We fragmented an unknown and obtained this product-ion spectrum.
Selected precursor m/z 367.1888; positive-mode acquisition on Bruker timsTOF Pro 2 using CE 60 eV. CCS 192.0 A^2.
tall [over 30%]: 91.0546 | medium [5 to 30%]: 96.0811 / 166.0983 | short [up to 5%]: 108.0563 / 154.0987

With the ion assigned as [M+H]+, the free molecule has mass 367.1888 - 1.0073 = 366.1815.
Mass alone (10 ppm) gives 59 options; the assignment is C19H22N6O2, error +3.0 ppm, RDBE 12.
With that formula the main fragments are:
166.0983 C8H12N3O+, loss of C11H11N3O
91.0546 C7H7+, loss of C12H16N6O2; benzyl/tropylium
These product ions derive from O=C(Cn1nc2n(c1=O)CCCCC2)Nc1ccnn1Cc1ccccc1, molecular formula C19H22N6O2.
